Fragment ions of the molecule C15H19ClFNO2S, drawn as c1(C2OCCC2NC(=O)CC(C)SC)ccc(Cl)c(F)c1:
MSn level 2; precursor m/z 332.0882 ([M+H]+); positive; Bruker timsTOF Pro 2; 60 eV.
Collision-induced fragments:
{"mz_array": [75.027,128.991,133.046,134.053,143.007,146.054,148.057,156.002], "intensity_array": [0.51,0.11,0.14,0.32,1.00,0.43,0.12,0.11], "ion": ["C3H7S+","C6H3ClF+","C9H6F+","C9H7F+","C7H5ClF+","C10H7F+","C9H7FN+","C7H4ClFN+"]}
